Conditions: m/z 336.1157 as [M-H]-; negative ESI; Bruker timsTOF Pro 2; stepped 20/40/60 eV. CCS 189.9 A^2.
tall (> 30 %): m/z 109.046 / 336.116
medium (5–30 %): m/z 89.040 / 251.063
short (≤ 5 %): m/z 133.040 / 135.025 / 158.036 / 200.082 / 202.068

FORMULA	C19H16FN3O2
SMILES	O=C(Cc1cccc(F)c1)Nc1cccc(-c2noc(C3CC3)n2)c1
NAME	N-[3-(5-cyclopropyl-1,2,4-oxadiazol-3-yl)phenyl]-2-(3-fluorophenyl)acetamide
